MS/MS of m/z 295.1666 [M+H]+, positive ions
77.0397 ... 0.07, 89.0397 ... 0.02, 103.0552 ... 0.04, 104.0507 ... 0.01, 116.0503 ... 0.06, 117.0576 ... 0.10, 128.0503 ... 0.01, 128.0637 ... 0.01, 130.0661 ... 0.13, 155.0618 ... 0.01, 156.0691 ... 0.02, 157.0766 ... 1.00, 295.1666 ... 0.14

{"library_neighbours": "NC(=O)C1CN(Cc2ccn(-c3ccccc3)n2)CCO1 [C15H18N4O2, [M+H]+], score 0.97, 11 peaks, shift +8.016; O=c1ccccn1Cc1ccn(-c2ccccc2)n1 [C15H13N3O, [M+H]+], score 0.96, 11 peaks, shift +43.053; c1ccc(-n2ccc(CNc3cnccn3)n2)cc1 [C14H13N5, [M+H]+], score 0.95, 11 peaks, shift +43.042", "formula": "C16H18N6", "groups": "secondary amine, benzene ring, pyrazole", "smiles": "c1ccc(-n2ccc(CNC3CCc4ncnn4C3)n2)cc1", "instrument": "Bruker timsTOF Pro 2", "collision_energy": "20/40/60 eV combined", "ccs": "166.8"}
